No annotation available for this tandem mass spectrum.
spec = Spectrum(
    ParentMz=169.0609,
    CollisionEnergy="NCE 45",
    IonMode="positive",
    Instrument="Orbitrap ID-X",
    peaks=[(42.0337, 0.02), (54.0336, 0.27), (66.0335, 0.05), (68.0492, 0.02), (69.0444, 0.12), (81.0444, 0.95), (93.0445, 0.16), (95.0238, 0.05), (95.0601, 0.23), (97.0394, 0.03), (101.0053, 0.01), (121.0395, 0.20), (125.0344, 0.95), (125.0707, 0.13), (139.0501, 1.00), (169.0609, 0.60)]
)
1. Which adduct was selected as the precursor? [M+H]+
2. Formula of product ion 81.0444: C4H5N2+
3. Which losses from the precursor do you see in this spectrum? CH2O (formaldehyde) to 139.0501
4. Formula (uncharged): C7H8N2O3
5. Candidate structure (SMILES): O=C(O)c1cnc2n1CCOC2
